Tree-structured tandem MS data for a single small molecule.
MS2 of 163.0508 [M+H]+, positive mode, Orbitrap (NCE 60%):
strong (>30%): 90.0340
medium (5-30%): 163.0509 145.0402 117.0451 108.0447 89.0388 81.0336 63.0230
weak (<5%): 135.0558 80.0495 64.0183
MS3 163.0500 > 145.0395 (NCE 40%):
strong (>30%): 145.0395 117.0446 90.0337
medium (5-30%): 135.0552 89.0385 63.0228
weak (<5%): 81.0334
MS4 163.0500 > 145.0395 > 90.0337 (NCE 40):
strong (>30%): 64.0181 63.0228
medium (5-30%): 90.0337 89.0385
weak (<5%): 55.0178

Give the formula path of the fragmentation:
C8H7N2O2+ -(H2O)-> C8H5N2O+ -(C2HNO)-> C6H4N+
1. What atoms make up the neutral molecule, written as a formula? C8H6N2O2
2. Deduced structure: O=C(O)c1n[nH]c2ccccc12
3. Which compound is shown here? Indazole-3-carboxylic acid
